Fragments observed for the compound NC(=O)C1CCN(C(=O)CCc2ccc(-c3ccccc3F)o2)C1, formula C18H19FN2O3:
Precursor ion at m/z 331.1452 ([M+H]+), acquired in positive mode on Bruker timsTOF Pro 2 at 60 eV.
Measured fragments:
m/z 70.065 [24%] "C4H8N+" | 86.060 [27%] "C4H8NO+" | 95.029 [13%] "C6H4F+" | 98.060 [42%] "C5H8NO+" | 123.025 [48%] | 127.055 [70%] "C10H7+" | 146.053 [81%] "C10H7F+" | 175.056 [100%] "C11H8FO+".
CCS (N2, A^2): 177.2
